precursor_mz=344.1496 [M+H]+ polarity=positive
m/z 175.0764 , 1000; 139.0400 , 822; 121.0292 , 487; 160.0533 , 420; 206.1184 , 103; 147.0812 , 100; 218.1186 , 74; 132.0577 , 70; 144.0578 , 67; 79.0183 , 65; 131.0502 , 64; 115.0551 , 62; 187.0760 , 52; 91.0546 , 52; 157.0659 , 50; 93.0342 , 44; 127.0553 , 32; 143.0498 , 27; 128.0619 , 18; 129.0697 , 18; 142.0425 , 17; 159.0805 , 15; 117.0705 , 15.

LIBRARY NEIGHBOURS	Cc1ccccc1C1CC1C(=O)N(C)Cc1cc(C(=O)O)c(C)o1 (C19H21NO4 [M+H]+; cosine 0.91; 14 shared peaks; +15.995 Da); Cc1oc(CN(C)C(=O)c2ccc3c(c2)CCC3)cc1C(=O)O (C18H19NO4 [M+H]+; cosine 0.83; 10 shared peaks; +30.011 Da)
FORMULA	C19H21NO5
FRAGMENTS	218.1186 C13H16NO2+, 206.1184 C12H16NO2+, 175.0764 C11H11O2+, 160.0533 C10H8O2+, 147.0812 C10H11O+, 139.0400 C7H7O3+, 132.0577 C9H8O+, 121.0292 C7H5O2+
SMILES	COc1cccc(C2CC2C(=O)N(C)Cc2cc(C(=O)O)c(C)o2)c1
INSTRUMENT	Bruker timsTOF Pro 2
COLLISION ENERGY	20/40/60 eV combined
CCS	260.7
